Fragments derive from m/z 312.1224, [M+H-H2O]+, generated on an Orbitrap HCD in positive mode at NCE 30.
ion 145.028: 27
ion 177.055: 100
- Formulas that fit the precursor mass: C18H19NO5 (-1.9 ppm), C11H19N7O3S (-4.0 ppm), C11H25ClN3O4P (-4.4 ppm), C19H23NS2 (-4.6 ppm), C13H22F3NO3S (-4.7 ppm); 24 CHNOPSFCl formulas within 5 ppm
- Candidate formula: C18H19NO5
- Rings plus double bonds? 10
- Class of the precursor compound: Cinnamic acids and derivatives / Hydroxycinnamic acids and derivatives
- Structural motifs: amide, phenol, alcohol, methoxy, benzene ring
- Title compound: N-trans-Feruloyloctopamine
- Which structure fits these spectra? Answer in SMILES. COc1cc(C=CC(=O)NCC(O)c2ccc(O)cc2)ccc1O
